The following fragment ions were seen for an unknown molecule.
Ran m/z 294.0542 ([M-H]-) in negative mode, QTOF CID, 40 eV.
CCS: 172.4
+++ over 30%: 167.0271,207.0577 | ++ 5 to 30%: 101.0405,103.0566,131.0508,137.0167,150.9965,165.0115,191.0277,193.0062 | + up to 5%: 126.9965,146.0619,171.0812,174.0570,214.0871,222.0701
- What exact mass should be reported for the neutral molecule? 295.0611
- Assign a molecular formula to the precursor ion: C14H13ClNO4-
- Assign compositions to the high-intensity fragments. 167.0271 C9H8ClO-; 165.0115 C9H6ClO-; 137.0167 C8H6Cl-
- Which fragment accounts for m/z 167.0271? C9H8ClO-
- What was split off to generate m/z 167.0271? C5H5NO3
- Which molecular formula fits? C14H14ClNO4
- Count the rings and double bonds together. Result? 8
- Detected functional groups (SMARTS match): carboxylic acid; amide; benzene ring; furan; aryl chloride
- Give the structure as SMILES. Cc1c(C(=O)NC(C)(C)C(=O)O)oc2c(Cl)cccc12
